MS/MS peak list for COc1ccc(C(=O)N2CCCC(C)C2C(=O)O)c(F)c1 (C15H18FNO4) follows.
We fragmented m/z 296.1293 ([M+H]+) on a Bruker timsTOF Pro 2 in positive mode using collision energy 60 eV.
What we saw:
m/z	75.0232	77.0391	82.0218	95.0297	97.0454	110.0171	125.0400	153.0354
INTENSITY	8	18	17	53	8	87	7	100
ann	C6H3+	C6H5+	C5H3F+	C6H4F+	C6H6F+	C6H3FO+	C7H6FO+	C8H6FO2+
Ion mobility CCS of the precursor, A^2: 163.3
